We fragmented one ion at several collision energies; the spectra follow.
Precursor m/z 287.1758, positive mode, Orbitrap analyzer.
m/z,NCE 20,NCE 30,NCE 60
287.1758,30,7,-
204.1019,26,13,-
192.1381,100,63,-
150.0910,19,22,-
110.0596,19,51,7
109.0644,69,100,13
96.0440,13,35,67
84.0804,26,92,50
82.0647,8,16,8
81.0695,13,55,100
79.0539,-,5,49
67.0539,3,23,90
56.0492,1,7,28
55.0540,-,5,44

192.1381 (C12H18NO+) is most intense at low collision energy but is overtaken by 81.0695 (C6H9+) at high collision energy.
{"adduct": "[M+H-H2O]+", "formula": "C17H24N2O3", "smiles": "CC(O)(CC(=O)N1CCC(Oc2ccccn2)CC1)C1CC1"}
